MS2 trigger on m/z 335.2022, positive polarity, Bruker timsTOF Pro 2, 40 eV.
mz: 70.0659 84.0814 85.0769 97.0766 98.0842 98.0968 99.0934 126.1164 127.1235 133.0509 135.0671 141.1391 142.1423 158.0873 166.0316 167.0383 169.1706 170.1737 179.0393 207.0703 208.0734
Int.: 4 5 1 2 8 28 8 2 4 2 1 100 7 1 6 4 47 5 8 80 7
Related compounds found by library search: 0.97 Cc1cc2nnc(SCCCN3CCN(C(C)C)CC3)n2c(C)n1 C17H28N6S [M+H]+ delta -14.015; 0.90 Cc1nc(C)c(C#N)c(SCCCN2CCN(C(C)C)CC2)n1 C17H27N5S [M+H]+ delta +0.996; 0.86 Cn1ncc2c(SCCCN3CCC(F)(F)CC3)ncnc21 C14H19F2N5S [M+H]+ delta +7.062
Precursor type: [M+H]+
Possible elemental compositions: C15H31ClN4S (-2.6 ppm), C10H25F3N6O3 (+2.7 ppm), C16H26N6S (+2.9 ppm), C20H30O2S (-5.2 ppm), C8H25ClF2N10 (+8.7 ppm); 26 CHNOPSFCl formulas within 10 ppm
Q: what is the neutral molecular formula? C16H26N6S
Please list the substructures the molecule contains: tertiary amine, thioether, piperazine, pyrazole, pyrimidine
Proposed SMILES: CC(C)N1CCN(CCCSc2ncnc3c2cnn3C)CC1
